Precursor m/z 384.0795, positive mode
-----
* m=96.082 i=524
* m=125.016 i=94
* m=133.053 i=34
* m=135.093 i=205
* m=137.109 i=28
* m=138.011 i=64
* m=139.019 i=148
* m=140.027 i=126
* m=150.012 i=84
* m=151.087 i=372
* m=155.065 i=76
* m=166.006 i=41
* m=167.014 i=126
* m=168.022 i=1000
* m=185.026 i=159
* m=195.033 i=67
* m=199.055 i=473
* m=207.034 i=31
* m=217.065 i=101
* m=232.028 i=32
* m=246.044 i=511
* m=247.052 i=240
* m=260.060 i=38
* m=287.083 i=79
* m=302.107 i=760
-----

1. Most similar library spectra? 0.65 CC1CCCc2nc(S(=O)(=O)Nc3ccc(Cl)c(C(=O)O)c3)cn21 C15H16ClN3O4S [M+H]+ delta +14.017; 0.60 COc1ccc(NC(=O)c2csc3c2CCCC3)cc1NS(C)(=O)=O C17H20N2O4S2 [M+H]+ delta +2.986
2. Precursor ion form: [M+H]+
3. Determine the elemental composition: C16H18ClN3O4S
4. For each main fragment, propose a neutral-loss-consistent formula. 287.083 C15H15N2O2S+, 168.022 C6H6N3OS+, 166.006 C6H4N3OS+, 140.027 C5H6N3S+, 138.011 C5H4N3S+, 125.016 C5H5N2S+
5. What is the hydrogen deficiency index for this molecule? 9
6. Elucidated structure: CC1CCCc2nc(S(=O)(=O)N(C)c3cc(Cl)ccc3C(=O)O)cn21
7. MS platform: Bruker timsTOF Pro 2
8. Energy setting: 40 eV
9. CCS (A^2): 185.9
